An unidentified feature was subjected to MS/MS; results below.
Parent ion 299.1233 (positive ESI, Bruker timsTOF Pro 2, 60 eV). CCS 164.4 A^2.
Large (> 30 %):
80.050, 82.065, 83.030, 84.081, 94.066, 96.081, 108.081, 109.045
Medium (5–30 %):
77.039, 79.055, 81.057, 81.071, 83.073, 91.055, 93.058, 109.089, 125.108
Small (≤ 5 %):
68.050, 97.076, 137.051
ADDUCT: [M+H]+
NEUTRAL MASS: 298.1151
PRECURSOR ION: C14H20FN2O2S+
FRAGMENTS: 109.045 C7H6F+; 96.081 C6H10N+; 84.081 C5H10N+; 82.065 C5H8N+; 80.050 C5H6N+
DIAGNOSTIC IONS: 109.045 = fluorobenzyl, 84.081 = tetrahydropyridinium (piperidine type), 77.039 = phenyl
FORMULA: C14H19FN2O2S
RDBE: 6
GROUPS: secondary amine, sulfonamide, benzene ring, piperidine, pyrrolidine, aryl fluoride
SMILES: c1cc(F)c(S(=O)(=O)N2CCCC3CNCC32)cc1C
